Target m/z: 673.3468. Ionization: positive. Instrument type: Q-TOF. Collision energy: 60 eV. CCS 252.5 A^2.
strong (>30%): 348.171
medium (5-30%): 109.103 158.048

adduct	[2M+Na]+
formula	C19H23N3O2
groups	amide; benzene ring
smiles	Cc1ccccc1C1CC1c1nc(CC(=O)NC2CCCC2)no1
